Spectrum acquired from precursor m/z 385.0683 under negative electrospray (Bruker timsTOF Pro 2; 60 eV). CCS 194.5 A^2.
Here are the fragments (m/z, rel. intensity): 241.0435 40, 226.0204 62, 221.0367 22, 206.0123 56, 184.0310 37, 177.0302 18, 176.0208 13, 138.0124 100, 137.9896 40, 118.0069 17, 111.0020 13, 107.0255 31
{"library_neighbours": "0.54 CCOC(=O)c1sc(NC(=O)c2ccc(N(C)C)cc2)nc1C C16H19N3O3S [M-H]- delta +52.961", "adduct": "[M-H]-", "formula": "C16H16F2N2O5S", "fragments": "184.0310 C7H8N2O2S-, 138.0124 C7H3FO2-, 137.9896 C5H2N2OS-, 111.0020 C4H3N2S-", "groups": "ester, amide, methoxy, benzene ring, thiazole", "smiles": "CCOC(=O)c1sc(NC(=O)c2ccc(OC(F)F)c(OC)c2)nc1C"}
